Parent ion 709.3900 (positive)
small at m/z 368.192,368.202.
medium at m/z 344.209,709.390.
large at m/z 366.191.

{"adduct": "[2M+Na]+", "formula": "C18H25N5O2", "fragments": "366.191 C18H25N5NaO2+", "instrument": "Bruker timsTOF Pro 2", "collision_energy": "20 eV", "ccs": "252.6"}
